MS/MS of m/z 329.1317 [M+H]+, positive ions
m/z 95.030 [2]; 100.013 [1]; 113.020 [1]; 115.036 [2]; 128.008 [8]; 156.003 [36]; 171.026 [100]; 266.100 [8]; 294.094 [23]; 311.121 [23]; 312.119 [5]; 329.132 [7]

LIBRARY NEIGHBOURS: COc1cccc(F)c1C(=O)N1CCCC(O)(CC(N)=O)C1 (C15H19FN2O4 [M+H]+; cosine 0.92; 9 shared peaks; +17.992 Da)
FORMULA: C15H18F2N2O4
PRECURSOR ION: C15H19F2N2O4+
FRAGMENTS: 311.121 C15H17F2N2O3+, 294.094 C15H14F2NO3+, 266.100 C14H14F2NO2+, 171.026 C8H5F2O2+, 156.003 C7H2F2O2+, 128.008 C6H2F2O+
GROUPS: amide; alcohol; methoxy; benzene ring; piperidine; aryl fluoride
SMILES: COc1c(F)ccc(F)c1C(=O)N1CCCC(O)(CC(N)=O)C1
NAME: 2-[1-(3,6-difluoro-2-methoxybenzoyl)-3-hydroxypiperidin-3-yl]acetamide
INSTRUMENT: Bruker timsTOF Pro 2
COLLISION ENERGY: 20/40/60 eV combined
CCS: 166.5
